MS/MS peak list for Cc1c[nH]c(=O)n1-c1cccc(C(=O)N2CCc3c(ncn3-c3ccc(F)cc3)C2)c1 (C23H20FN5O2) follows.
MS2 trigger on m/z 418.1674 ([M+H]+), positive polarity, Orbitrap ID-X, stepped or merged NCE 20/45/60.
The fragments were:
strong (>30%): 173.071 [C10H9N2O+] 201.065 [C11H9N2O2+] 201.083 [C12H10FN2+] 219.076 418.167 [C23H21FN5O2+]
medium (5-30%): 130.065 [C9H8N+] 145.076 [C9H9N2+] 174.071 [C11H9FN+] 189.082 [C11H10FN2+] 191.081
weak (<5%): 118.065 [C8H8N+] 200.074 [C12H9FN2+] 205.061
